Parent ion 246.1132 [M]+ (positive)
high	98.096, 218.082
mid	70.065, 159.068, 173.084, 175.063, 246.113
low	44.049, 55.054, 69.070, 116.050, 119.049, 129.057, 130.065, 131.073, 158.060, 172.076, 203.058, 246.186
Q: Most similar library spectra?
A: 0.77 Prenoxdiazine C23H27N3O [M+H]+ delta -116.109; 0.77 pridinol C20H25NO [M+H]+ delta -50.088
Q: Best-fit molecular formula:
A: C14H16NO3+
Q: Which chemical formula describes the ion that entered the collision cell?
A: C14H16NO3+
Q: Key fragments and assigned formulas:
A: 218.082 C12H12NO3+, 175.063 C10H9NO2+, 173.084 C11H11NO+, 172.076 C11H10NO+, 159.068 C10H9NO+, 158.060 C10H8NO+
Q: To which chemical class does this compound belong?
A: Carboxylic acids and derivatives / Amino acids, peptides, and analogues
Q: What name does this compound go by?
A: 1-(2-ethoxy-2-oxoethyl)-6-methoxyquinolinium
Q: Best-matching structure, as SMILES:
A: CCOC(=O)C[n+]1cccc2cc(OC)ccc21
Q: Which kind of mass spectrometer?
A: Orbitrap ID-X
Q: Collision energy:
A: merged NCE 20/30/45/60
